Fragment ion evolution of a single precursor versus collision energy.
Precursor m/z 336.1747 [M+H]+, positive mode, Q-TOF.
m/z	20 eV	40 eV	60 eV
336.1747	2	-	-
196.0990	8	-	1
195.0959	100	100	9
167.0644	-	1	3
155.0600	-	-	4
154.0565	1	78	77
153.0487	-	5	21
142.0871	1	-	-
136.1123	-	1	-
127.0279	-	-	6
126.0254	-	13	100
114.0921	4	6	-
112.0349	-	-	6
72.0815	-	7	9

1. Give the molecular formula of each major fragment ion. 195.0959 C10H15N2S+; 154.0565 C7H10N2S+; 153.0487 C7H9N2S+
2. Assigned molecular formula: C17H25N3O2S
3. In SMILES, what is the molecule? C=CCN(C(=O)C(NC(C)=O)C(C)C)c1nc2c(s1)CCCC2
